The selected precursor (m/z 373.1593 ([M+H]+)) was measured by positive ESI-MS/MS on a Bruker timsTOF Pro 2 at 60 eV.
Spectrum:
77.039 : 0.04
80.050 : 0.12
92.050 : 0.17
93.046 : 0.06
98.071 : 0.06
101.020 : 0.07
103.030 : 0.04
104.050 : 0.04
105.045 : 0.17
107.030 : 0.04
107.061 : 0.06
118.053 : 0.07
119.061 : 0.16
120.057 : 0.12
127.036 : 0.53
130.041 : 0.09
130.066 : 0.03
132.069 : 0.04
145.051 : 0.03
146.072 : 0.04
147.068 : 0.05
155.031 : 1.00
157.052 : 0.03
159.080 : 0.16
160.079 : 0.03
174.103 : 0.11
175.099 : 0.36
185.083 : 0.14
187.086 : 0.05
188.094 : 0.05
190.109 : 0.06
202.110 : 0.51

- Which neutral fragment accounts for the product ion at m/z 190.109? C9H7F2NO
- Which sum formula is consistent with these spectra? C18H18F2N6O
- SMILES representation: CCc1nnc(C2CN(C(=O)c3cc(C)c(F)cc3F)Cc3c[nH]nc32)[nH]1
